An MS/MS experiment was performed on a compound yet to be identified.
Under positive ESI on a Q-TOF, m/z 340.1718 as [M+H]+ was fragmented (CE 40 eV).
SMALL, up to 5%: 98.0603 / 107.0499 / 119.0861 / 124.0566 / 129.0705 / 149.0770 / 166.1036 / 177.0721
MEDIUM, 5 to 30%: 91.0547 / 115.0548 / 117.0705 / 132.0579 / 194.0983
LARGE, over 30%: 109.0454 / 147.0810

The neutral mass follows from [M+H]+ as 340.1718 - 1.0073 = 339.1645 Da.
34 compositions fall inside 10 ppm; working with C21H22FNO2 (+3.1 ppm; RDBE 11).
Breaking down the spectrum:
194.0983 C11H13FNO+, loss of C10H10O
149.0770 C10H10F+, loss of C11H13NO2
119.0861 C9H11+, loss of C12H12FNO2
115.0548 C9H7+, loss of C12H16FNO2
109.0454 C7H6F+, loss of C14H17NO2; fluorobenzyl
91.0547 C7H7+, loss of C14H16FNO2; benzyl/tropylium
The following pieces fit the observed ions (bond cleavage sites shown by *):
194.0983 *NC(=O)C1(Cc2ccccc2F)CC1
149.0770 *C1(Cc2ccccc2F)CC1
119.0861 *c1cccc2c1CCC2*
115.0548 *c1cccc2c1CCC2*
Hence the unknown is COc1cccc2c1CCC2NC(=O)C1(Cc2ccccc2F)CC1, corresponding to C21H22FNO2.
